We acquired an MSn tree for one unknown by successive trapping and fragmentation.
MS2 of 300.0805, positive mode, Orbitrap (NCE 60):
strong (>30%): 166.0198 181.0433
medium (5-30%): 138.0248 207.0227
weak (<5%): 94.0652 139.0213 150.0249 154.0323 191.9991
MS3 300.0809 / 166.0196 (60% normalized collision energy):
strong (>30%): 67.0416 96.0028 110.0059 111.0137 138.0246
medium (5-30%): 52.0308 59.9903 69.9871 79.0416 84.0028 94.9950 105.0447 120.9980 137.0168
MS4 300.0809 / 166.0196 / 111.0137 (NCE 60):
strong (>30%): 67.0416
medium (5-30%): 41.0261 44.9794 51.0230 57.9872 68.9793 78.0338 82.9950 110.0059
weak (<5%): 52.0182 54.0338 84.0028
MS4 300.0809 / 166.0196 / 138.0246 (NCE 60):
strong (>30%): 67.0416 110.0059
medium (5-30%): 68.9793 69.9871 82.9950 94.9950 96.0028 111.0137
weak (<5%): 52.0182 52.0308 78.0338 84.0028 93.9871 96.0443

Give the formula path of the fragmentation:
C15H14N3O2S+, minus C8H8NO gives C7H6N2OS+, minus C2HNO gives C5H5NS+
C15H14N3O2S+, minus C8H8NO gives C7H6N2OS+, minus CO gives C6H6N2S+
adduct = [M+H]+
formula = C15H13N3O2S
name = Frentizole
smiles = COc1ccc2nc(NC(=O)Nc3ccccc3)sc2c1
